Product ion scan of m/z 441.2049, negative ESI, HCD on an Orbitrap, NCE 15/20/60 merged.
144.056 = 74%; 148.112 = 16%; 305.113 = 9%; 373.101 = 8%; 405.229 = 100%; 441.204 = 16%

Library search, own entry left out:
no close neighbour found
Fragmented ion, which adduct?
[M+Cl]-
What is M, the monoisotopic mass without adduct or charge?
406.2369
Neutral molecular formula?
C24H30N4O2
Losses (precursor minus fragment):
ClH (hydrogen chloride) to 405.229
Structure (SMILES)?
C(CCN(CCCC)c1ccccc1)Nc1nc(C(=O)OCC)nc2ccccc12
